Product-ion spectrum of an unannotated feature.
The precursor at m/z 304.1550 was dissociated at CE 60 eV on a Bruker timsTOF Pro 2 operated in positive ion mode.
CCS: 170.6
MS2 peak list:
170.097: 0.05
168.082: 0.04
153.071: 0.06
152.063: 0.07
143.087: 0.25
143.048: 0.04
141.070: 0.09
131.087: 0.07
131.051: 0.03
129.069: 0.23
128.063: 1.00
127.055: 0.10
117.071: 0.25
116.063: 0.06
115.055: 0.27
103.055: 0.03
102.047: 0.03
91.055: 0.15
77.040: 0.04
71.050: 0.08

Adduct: [M+H]+
Formula: C17H21NO4
Smiles: O=C(O)c1ccccc1C1CCN(C(=O)C2CCCO2)CC1
Name: 2-[1-(oxolane-2-carbonyl)piperidin-4-yl]benzoic acid
